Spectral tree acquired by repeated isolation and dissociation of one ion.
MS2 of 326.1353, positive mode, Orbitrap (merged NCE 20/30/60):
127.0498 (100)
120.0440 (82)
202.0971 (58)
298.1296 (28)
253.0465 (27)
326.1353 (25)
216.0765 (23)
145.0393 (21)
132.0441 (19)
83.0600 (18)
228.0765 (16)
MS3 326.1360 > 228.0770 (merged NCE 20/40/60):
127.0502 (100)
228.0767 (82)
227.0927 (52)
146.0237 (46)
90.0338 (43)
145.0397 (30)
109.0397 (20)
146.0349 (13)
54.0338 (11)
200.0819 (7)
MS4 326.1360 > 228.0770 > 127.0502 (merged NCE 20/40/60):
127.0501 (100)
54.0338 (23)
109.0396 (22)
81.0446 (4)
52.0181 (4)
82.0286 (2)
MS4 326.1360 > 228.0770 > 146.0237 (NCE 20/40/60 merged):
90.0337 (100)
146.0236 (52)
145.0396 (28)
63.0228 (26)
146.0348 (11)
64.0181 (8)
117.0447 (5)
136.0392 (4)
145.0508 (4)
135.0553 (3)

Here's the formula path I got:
C15H16N7O2+ -(C3H6N4)-> C12H10N3O2+ -(C4H6N2)-> C8H4NO2+
ADDUCT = [M+H]+
FORMULA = C15H15N7O2
SMILES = Cn1ccnc1C(=O)c1ccc(NC(=O)CCn2cnnn2)cc1
